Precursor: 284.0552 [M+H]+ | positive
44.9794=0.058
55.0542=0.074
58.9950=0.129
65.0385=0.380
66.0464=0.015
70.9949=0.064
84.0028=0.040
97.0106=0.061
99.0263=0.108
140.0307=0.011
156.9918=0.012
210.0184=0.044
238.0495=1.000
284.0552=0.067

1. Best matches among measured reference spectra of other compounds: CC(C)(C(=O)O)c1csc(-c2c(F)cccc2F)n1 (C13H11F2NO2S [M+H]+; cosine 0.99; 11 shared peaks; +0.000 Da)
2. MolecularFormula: C13H11F2NO2S
3. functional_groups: carboxylic acid, benzene ring, thiazole, aryl fluoride
4. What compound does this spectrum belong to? 2-[2-(2,5-difluorophenyl)-1,3-thiazol-4-yl]-2-methylpropanoic acid
5. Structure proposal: CC(C)(C(=O)O)c1csc(-c2cc(F)ccc2F)n1
6. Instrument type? Orbitrap ID-X, MSn scans merged into one pseudo-MS2
7. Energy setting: stepped or merged NCE 20/30/40/60
